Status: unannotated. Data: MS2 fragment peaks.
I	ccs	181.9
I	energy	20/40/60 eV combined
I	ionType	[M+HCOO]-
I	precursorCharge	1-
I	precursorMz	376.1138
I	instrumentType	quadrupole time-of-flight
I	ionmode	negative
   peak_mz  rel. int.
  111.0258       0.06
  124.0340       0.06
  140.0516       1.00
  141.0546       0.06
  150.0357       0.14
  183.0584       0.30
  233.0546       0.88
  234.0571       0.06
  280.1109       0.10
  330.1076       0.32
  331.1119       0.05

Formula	C14H16F3N3O3
Groups	lactam, urea, benzene ring, aryl fluoride
Smiles	N(C(=O)NCc1cc(F)ccc1OC(F)F)C1CC(=O)N(C)C1
